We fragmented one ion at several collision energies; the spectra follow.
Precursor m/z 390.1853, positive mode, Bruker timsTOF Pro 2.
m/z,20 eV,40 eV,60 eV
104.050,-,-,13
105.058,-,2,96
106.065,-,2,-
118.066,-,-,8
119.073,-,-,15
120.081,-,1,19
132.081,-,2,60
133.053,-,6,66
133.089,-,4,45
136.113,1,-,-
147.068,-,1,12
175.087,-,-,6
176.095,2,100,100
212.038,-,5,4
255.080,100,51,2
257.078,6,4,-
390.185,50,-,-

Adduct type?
[M+H]+
Formula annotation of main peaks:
176.095 C10H12N2O+; 147.068 C9H9NO+; 133.089 C9H11N+; 133.053 C8H7NO+; 132.081 C9H10N+; 120.081 C8H10N+; 119.073 C8H9N+; 105.058 C7H7N+
Formula:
C20H27N3O3S
In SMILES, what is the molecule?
CCN(CCNC(=O)c1ccc(C)c(NS(C)(=O)=O)c1)c1ccccc1C
